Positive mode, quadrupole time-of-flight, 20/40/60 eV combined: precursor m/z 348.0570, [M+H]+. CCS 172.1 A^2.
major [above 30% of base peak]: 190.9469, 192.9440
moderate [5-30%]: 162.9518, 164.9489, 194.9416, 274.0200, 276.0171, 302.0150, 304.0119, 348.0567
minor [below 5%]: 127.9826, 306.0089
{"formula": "C15H16Cl2FNO3", "smiles": "C1CCN(C(=O)c2cc(F)c(Cl)cc2Cl)CC1C(=O)OCC"}
